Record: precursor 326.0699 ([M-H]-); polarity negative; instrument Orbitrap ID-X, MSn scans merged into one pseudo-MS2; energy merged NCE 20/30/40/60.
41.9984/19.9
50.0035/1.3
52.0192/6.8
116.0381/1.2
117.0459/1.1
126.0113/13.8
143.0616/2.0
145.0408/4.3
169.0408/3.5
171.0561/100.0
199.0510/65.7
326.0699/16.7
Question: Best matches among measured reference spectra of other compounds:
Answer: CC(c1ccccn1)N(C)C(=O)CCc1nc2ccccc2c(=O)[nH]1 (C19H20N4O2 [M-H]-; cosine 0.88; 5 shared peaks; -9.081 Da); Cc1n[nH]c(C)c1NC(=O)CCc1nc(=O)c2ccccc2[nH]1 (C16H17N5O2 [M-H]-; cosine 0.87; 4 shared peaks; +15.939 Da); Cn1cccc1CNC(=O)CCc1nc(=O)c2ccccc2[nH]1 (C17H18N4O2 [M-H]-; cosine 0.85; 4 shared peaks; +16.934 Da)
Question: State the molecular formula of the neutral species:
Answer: C17H14ClN3O2
Question: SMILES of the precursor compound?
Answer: c12ccccc1c(=O)nc(CCC(=O)Nc1cccc(Cl)c1)[nH]2
